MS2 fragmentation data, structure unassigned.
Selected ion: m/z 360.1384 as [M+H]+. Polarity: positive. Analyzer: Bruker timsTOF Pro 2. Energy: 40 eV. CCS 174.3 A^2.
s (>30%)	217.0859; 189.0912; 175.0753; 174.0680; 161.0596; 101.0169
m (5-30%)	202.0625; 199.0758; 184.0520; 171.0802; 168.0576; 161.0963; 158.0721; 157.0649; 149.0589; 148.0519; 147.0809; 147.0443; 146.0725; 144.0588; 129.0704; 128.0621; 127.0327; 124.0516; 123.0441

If [M+H]+ is correct, the neutral compound is 360.1384 - 1.0073 = 359.1311 Da.
Within 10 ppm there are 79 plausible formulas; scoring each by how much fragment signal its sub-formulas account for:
C11H21N9OS2 +0.2 ppm, 100%
C18H21N3O3S +2.1 ppm, 100%
C14H20F2N5O2P -3.2 ppm, 100%
C13H22ClN7OS +4.5 ppm, 100%
Although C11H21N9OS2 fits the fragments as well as C18H21N3O3S does, the formula is C18H21N3O3S (+2.1 ppm, RDBE 10).
With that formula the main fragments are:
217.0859 C13H13O3+, loss of C5H9N3S
189.0912 C12H13O2+, loss of C6H9N3OS
175.0753 C11H11O2+, loss of C7H11N3OS
161.0963 C11H13O+, loss of C7H9N3O2S
161.0596 C10H9O2+, loss of C8H13N3OS
157.0649 C11H9O+, loss of C7H13N3O2S
144.0588 C5H10N3S+, loss of C13H12O3
129.0704 C10H9+, loss of C8H13N3O3S
101.0169 C3H5N2S+, loss of C15H17NO3
Verdict: COc1ccc2c(c1)C1(CCO2)CC1C(=O)NC(C)c1nnc(C)s1 (formula C18H21N3O3S).
